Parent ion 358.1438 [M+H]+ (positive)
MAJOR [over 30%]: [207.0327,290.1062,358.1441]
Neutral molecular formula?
C18H20ClN5O
Peak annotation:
290.1062 C15H17ClN3O+; 207.0327 C10H8ClN2O+
Predicted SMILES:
CCc1nc2ccc(Cl)cn2c1C(=O)N1CCCC(n2ccnc2)C1
MS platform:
Bruker timsTOF Pro 2
Collision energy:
20 eV
Collision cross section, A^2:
187.7
